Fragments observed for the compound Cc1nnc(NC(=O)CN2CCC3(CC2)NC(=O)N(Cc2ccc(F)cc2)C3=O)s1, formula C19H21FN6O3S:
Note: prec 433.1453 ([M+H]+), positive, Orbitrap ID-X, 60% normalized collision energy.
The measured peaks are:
Product m/z,intensity,ion
290.1303,100.0,C15H17FN3O2+
194.0926,7.6,C9H12N3O2+
116.0277,3.2,C3H6N3S+
109.0448,49.1,C7H6F+
70.0651,24.4,C4H8N+
